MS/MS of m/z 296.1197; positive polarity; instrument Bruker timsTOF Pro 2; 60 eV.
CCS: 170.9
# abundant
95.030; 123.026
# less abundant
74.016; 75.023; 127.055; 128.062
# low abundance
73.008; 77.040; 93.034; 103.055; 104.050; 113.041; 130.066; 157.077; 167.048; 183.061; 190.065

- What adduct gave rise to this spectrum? [M+H]+
- To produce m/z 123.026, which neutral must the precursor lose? C10H11N3
- Give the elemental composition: C17H14FN3O
- Functional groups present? amide; benzene ring; pyrazole; aryl fluoride
- Proposed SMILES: Cc1n[nH]c(-c2ccccc2)c1NC(=O)c1ccccc1F
